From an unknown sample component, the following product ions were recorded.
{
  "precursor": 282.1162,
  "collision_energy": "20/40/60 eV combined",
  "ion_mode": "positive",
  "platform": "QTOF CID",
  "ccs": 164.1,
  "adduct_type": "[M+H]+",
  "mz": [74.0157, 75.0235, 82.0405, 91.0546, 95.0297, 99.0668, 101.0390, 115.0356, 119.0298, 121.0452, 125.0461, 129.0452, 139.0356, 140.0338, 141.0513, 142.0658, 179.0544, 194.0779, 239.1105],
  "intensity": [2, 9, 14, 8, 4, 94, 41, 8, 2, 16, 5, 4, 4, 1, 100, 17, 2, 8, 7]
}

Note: [M+H]+ assumed; M = 282.1162 - 1.0073 = 281.1089 Da.
Tolerance 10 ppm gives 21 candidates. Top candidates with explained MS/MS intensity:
C12H13F2N5O +0.4 ppm, 91%
C9H14F3N5O2 -3.7 ppm, 70%
C15H12FN5 +4.4 ppm, 53%
C12H16FN5S -7.5 ppm, 53%
Top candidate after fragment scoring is C12H13F2N5O at +0.4 ppm with RDBE 8.
Working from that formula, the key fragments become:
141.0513 C8H7F2+, loss of C4H7N5O
121.0452 C8H6F+, loss of C4H8FN5O
101.0390 C8H5+, loss of C4H9F2N5O
99.0668 C3H7N4+, loss of C9H7F2NO
91.0546 C7H7+, loss of C5H7F2N5O; benzyl/tropylium
82.0405 C3H4N3+, loss of C9H10F2N2O
75.0235 C6H3+, loss of C6H11F2N5O
Structural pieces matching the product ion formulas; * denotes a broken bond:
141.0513 *C(C)c1ccc(F)c(F)c1
99.0668 *NCc1cn(*)nn1
82.0405 *Cc1cn(*)nn1
The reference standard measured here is ({1-[1-(3,4-difluorophenyl)ethyl]-1H-1,2,3-triazol-4-yl}methyl)urea, C12H13F2N5O, CC(c1ccc(F)c(F)c1)n1cc(CNC(N)=O)nn1.
